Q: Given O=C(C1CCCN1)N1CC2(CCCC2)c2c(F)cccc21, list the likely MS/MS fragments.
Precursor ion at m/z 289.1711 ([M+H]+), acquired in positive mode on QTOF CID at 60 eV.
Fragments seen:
TALL (above 30% of base peak): 70.066 [C4H8N+]
MEDIUM (5-30%): 124.057 [C7H7FN+]
SHORT (below 5%): 68.050 [C4H6N+]
Ion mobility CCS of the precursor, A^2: 171.0
